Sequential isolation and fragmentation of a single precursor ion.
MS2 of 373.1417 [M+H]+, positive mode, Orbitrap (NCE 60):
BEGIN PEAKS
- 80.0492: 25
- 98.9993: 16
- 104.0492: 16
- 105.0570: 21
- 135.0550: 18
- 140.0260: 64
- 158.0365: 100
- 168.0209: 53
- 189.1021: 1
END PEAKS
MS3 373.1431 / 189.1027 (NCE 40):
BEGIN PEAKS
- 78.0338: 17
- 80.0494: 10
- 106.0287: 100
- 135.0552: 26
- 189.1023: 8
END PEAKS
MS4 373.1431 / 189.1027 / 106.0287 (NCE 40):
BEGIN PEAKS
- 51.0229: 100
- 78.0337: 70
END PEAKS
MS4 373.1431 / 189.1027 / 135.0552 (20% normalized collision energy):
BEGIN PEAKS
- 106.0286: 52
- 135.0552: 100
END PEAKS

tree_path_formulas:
C19H22ClN4O2+, minus C8H9ClN2O gives C11H13N2O+, minus C5H9N gives C6H4NO+
C19H22ClN4O2+, minus C8H9ClN2O gives C11H13N2O+, minus C4H6 gives C7H7N2O+
- What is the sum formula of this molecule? C19H21ClN4O2
- SMILES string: CNc1ccc(Cl)c(C(=O)NC2CCN(C(=O)c3ccncc3)CC2)c1
